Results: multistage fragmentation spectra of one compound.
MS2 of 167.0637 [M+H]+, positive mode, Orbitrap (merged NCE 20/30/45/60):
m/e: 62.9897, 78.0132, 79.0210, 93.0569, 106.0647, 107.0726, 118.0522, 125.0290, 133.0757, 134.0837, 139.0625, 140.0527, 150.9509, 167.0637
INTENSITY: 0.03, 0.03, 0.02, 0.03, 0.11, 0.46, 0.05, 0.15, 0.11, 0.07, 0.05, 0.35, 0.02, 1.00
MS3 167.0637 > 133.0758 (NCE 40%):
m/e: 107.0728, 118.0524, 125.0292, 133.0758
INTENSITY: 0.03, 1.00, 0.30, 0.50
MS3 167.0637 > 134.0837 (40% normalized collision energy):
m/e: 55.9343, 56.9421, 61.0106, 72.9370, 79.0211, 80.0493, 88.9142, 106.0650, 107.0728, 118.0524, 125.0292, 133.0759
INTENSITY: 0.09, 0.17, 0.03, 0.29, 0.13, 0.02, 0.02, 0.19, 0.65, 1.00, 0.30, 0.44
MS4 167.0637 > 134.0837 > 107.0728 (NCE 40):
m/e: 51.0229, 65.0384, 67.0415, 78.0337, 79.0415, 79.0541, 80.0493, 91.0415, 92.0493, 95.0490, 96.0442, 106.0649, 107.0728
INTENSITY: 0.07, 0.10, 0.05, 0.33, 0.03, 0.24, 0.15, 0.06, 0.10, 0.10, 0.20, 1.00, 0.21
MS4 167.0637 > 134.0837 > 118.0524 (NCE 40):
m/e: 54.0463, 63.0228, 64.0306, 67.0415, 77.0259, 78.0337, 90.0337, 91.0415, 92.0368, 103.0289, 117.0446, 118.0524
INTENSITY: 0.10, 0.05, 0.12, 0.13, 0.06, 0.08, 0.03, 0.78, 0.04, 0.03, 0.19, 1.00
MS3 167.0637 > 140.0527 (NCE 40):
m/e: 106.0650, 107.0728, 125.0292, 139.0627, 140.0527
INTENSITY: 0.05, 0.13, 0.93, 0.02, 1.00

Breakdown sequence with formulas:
C8H11N2S+ -(H2S)-> C8H9N2+
C8H11N2S+ -(HS)-> C8H10N2+ -(CHN)-> C7H9N+
C8H11N2S+ -(HS)-> C8H10N2+ -(CH4)-> C7H6N2+
C8H11N2S+ -(CHN)-> C7H10NS+
Q: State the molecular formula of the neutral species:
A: C8H10N2S
Q: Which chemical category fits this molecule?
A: Pyridines and derivatives
Q: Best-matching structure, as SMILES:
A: CCc1cc(C(=N)S)ccn1
Q: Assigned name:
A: ethionamide
